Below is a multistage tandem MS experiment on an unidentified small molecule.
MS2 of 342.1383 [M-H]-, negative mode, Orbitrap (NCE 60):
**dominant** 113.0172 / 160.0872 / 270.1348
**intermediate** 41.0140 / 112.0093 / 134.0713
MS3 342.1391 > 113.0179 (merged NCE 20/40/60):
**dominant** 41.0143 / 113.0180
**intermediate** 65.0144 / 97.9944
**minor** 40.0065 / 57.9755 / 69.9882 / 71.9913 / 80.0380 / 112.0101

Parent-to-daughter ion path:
C17H20N5OS- -(C13H15N3O)-> C4H5N2S-
What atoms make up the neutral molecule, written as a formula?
C17H21N5OS
Any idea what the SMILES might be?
c1(C)csc(NC(=O)C2CCCN(c3cc4c(nn3)CCC4)C2)n1
Compound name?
1-{5H,6H,7H-cyclopenta[c]pyridazin-3-yl}-N-(4-methyl-1,3-thiazol-2-yl)piperidine-3-carboxamide
